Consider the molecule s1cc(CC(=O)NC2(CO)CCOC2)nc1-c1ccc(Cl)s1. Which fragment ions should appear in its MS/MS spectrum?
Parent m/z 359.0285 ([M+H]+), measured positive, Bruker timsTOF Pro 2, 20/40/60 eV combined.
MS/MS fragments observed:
30-100%:
213.955 240.966 341.018 359.029
5-30%:
101.060 143.968 241.950 259.961
0-5%:
70.996 83.050 118.087
Collision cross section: 182.5
